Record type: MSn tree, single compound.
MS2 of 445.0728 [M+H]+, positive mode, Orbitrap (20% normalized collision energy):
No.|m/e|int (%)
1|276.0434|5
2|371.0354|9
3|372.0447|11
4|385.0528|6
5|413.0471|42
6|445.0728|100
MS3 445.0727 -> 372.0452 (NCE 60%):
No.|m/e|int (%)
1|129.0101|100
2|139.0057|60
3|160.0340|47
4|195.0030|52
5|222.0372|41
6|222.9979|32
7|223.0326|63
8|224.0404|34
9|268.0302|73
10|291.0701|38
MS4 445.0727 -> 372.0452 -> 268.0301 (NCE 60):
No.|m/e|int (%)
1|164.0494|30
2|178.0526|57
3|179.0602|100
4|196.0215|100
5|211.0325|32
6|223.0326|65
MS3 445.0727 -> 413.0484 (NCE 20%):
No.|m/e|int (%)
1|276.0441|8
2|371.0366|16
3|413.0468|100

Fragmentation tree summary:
C20H18ClN4O4S+ -(CH4O)-> C19H14ClN4O3S+
formula: C20H17ClN4O4S
smiles: Cc1c(C(=O)O)sc2c1C(c1ccc(Cl)cc1)=NC(CC(=O)OC)c1nnc(C)n1-2
name: PROTAC BET-binding moiety 2
